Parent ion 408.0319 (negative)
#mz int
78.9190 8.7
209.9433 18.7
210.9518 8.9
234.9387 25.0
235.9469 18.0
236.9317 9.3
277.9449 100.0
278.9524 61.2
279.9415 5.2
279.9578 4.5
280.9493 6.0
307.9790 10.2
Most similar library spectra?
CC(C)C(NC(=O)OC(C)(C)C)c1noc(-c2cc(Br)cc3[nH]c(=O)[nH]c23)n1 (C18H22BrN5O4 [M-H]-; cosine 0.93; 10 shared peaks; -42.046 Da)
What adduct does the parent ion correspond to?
[M-H]-
Molecular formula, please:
C15H16BrN5O4
Losses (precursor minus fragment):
C5H8O2 (a Boc group, as isobutene + CO2) to 307.9790
Diagnostic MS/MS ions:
78.9190 = bromide
How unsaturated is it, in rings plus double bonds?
10
Functional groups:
carbamate; benzene ring; imidazole; aryl bromide
Which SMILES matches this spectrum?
CC(C)(C)OC(=O)NCc1noc(-c2cc(Br)cc3[nH]c(=O)[nH]c23)n1
Which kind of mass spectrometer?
Bruker timsTOF Pro 2
Energy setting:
40 eV
Collision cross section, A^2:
191.8
